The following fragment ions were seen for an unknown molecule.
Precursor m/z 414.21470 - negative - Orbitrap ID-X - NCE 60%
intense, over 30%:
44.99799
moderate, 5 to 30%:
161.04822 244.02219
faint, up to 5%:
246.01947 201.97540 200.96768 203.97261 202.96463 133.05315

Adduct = [M+HCOO]-
Formula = C20H27N5O2
Smiles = O=C1CCc2cc(OCCCCc3nnnn3C3CCCCC3)ccc2N1
Name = cilostazol
